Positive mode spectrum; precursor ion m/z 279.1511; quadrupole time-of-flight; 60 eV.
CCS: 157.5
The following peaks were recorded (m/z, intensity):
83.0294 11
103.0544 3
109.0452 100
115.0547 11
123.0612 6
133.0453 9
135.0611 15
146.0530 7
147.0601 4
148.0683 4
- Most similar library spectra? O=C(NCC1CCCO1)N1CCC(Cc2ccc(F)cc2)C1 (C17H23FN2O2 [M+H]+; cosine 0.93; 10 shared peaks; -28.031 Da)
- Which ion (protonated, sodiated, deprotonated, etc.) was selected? [M+H]+
- Candidate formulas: C15H19FN2O2 (+2.8 ppm), C10H20ClFN6 (+5.8 ppm), C18H18N2O (+6.9 ppm), C10H22N4O3S (+9.2 ppm), C12H23FN2O2S (-9.4 ppm); 14 CHNOPSFCl formulas within 10 ppm
- Anyone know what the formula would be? C15H19FN2O2
- Interpreted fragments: 135.0611 C9H8F+, 115.0547 C9H7+, 109.0452 C7H6F+
- Marker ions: 109.0452 = fluorobenzyl
- Molecular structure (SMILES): C1CC(Cc2ccc(F)cc2)CN1C(=O)CC(=O)NC
- Chemical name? 3-{3-[(4-fluorophenyl)methyl]pyrrolidin-1-yl}-N-methyl-3-oxopropanamide
